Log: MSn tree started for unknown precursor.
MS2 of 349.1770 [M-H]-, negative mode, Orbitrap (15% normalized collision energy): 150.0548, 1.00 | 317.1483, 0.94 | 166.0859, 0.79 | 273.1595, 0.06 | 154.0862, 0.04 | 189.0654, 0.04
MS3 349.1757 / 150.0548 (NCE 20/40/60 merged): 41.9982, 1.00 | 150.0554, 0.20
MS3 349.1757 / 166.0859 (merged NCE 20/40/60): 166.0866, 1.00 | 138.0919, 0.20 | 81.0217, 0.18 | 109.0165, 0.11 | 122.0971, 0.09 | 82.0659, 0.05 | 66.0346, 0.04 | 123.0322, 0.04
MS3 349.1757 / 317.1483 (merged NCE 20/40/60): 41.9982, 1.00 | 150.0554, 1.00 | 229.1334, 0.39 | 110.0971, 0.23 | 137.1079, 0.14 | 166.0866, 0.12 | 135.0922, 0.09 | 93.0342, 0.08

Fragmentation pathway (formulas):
C18H25N2O5-, minus CH4O gives C17H21N2O4-
Q: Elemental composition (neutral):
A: C18H26N2O5
Q: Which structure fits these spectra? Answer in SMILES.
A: COC(=O)C(CC(C)C)NC(=O)CCNC(=O)c1ccc(OC)cc1
